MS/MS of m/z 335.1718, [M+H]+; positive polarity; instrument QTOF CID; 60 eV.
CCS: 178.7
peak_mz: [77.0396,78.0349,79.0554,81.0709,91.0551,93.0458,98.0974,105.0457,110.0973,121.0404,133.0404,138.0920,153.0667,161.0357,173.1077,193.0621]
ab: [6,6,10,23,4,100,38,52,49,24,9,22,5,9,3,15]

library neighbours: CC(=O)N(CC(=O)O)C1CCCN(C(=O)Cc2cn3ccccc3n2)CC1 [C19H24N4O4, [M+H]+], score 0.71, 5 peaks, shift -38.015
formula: C16H22N4O4
fragments: 193.0621 C9H9N2O3+; 138.0920 C8H12NO+; 121.0404 C6H5N2O+; 110.0973 C7H12N+; 105.0457 C6H5N2+; 98.0974 C6H12N+; 93.0458 C5H5N2+; 81.0709 C6H9+
groups: ester, amide, methoxy, secondary amine, pyridine
smiles: COC(=O)c1cccc(NC(=O)CNC2(C(N)=O)CCCCC2)n1
